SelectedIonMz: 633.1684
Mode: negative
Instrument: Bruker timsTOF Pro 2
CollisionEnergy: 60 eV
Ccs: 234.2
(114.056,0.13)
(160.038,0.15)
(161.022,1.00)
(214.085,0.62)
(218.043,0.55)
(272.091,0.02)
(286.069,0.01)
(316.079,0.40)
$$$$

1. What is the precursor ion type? [2M-H]-
2. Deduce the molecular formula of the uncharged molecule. C14H14F3NO4
3. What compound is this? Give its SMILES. O=C(O)C1CCN(C(=O)COc2cccc(C(F)(F)F)c2)C1
